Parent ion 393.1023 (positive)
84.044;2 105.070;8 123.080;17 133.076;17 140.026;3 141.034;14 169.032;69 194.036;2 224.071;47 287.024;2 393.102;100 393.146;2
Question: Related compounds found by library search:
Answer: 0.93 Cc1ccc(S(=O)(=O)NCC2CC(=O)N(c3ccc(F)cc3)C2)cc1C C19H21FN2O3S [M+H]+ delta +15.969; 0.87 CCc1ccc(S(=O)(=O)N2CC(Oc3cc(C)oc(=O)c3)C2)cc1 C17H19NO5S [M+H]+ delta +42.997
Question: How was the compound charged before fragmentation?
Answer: [M+H]+
Question: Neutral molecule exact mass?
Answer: 392.0961
Question: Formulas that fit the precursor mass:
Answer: C19H21ClN2O3S (-2.9 ppm), C13H20ClF3N2O6 (-3.0 ppm), C15H23Cl2N4O2P (+3.7 ppm); 97 CHNOPSFCl formulas within 5 ppm
Question: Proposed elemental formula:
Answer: C19H21ClN2O3S
Question: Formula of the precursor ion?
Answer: C19H22ClN2O3S+
Question: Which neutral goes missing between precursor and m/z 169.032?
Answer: C11H13ClN2O
Question: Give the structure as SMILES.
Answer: Cc1ccc(S(=O)(=O)NCC2CC(=O)N(c3ccc(Cl)cc3)C2)c(C)c1
Question: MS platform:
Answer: Orbitrap ID-X
Question: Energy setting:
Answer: NCE 20
